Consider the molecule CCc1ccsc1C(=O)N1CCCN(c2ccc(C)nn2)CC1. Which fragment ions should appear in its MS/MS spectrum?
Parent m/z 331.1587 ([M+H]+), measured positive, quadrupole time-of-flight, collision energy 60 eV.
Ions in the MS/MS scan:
strong (>30%): 77.0386 97.0108 [C5H5S+] 111.0266 [C6H7S+] 139.0218 [C7H7OS+]
medium (5-30%): 67.0543 [C5H7+] 96.0030 [C5H4S+] 106.0417 121.0108 [C7H5S+] 123.9979 141.0190
weak (<5%): 79.0536 85.0107 [C4H5S+] 95.0495 [C6H7O+] 105.0336 109.0108 [C6H5S+] 122.0718 [C6H8N3+] 134.0715 [C7H8N3+]
CCS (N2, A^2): 171.8
